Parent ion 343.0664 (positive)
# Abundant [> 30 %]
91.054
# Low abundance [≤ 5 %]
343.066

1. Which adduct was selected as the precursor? [M+H]+
2. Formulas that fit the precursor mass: C8H13ClF2N8OS (+0.5 ppm), C18H15ClN2OS (-0.7 ppm), C12H14ClF3N2O4 (-0.9 ppm), C11H12ClFN8S (+3.8 ppm); 57 CHNOPSFCl formulas within 5 ppm
3. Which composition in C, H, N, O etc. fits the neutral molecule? C18H15ClN2OS
4. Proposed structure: O=c1cnn(Cc2ccccc2)c(Cl)c1SCc1ccccc1
5. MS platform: Orbitrap ID-X
6. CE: NCE 30%
